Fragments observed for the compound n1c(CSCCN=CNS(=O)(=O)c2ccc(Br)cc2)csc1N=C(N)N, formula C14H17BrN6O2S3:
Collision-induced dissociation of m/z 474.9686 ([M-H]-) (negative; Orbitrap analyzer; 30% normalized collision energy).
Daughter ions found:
strong (>30%): 111.002 [C4H3N2S-] 223.011 260.933 320.936 [C9H10BrN2O2S2-] 457.939 [C14H13BrN5O2S3-]
medium (5-30%): 138.013 [C5H4N3S-] 168.977 [C5H3N3S2-] 169.985 [C5H4N3S2-] 187.010 233.922
weak (<5%): 162.013 318.920
